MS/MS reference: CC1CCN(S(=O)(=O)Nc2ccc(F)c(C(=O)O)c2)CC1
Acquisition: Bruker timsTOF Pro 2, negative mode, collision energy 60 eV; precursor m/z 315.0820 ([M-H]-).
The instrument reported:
# +++ above 30% of base peak
88.020 [C6H2N-] / 89.027 [C6H3N-] / 108.025 [C6H3FN-]
# ++ 5-30%
76.020 / 109.033
# + below 5%
104.016 / 110.041 [C6H5FN-] / 171.989 [C6H3FNO2S-]
CCS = 169.0
